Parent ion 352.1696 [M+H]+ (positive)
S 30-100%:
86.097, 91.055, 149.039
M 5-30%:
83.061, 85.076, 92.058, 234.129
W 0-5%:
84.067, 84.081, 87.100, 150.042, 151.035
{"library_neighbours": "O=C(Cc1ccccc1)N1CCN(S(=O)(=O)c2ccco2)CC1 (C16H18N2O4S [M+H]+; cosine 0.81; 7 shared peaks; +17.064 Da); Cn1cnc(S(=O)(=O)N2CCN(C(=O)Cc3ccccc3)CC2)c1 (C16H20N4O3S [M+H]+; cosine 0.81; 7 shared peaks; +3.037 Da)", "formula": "C17H25N3O3S", "smiles": "O=C(Cc1ccccc1)N1CCN(S(=O)(=O)N2CCCCC2)CC1", "instrument": "Bruker timsTOF Pro 2", "collision_energy": "40 eV", "ccs": "180.4"}
